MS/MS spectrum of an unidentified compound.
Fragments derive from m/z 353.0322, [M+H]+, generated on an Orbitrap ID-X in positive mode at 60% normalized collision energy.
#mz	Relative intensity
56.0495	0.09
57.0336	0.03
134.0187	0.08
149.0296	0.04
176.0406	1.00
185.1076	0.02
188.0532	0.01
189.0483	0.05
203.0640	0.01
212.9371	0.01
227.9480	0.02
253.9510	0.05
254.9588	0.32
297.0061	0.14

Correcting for [M+H]+, the parent compound comes out at 353.0322 - 1.0073 = 352.0249 Da.
Elemental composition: C15H17BrN2OS, +1.2 ppm, RDBE 8.
So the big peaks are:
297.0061 C12H14BrN2S+, loss of C3H4O
254.9588 C9H8BrN2S+, loss of C6H10O
253.9510 C9H7BrN2S+, loss of C6H11O
56.0495 C3H6N+, loss of C12H12BrNOS
Likely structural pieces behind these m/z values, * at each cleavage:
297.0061 *N(CCC)c1nc(-c2cccc(Br)c2)cs1
254.9588 *N(*)c1nc(-c2cccc(Br)c2)cs1
253.9510 *N(*)c1nc(-c2cccc(Br)c2)cs1
56.0495 *N(*)CCC
Match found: C15H17BrN2OS / CCCN(C(=O)CC)c1nc(-c2cccc(Br)c2)cs1
